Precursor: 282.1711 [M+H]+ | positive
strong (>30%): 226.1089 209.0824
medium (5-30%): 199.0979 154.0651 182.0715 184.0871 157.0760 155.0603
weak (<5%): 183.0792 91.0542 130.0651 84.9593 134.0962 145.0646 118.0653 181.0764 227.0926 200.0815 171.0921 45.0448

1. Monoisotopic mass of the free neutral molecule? 281.1640
2. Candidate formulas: C16H19N5 (-0.8 ppm), C8H23N7O2S (+1.5 ppm), C15H23NO4 (+4.0 ppm); 7 CHNOPSFCl formulas within 5 ppm
3. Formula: C16H19N5
4. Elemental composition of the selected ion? C16H20N5+
5. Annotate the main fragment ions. 226.1089 C12H12N5+; 209.0824 C12H9N4+
6. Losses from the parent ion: C4H8 (butene) to 226.1089
7. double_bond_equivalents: 10
8. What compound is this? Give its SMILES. Cc1ccc(-c2nn(C(C)(C)C)c3ncnc(N)c23)cc1
9. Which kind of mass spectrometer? Orbitrap ID-X
10. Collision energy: 60% (normalized)
